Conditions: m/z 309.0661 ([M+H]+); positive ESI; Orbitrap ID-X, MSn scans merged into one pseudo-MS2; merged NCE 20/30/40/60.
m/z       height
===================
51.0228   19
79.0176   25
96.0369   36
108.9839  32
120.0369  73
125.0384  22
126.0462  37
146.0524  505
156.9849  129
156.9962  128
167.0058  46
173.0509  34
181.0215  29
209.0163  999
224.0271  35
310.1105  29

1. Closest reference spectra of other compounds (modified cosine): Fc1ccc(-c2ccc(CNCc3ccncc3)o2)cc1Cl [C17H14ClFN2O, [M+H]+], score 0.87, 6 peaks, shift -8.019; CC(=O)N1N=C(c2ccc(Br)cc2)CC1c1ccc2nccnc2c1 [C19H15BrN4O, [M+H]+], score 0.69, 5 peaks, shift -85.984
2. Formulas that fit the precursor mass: C12H10ClFN6O (-0.1 ppm), C11H20Cl2F2OS (+2.7 ppm), C9H11ClF2N6O2 (-3.8 ppm); 41 CHNOPSFCl formulas within 5 ppm
3. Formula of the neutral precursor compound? C12H10ClFN6O
4. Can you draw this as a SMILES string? Nc1nnnn1NCc1ccc(-c2ccc(F)c(Cl)c2)o1
